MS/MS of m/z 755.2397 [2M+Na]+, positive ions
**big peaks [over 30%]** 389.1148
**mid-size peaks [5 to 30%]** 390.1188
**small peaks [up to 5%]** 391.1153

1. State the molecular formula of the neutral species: C17H22N2O5S
2. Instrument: Bruker timsTOF Pro 2
3. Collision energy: 40 eV
4. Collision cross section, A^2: 256.7
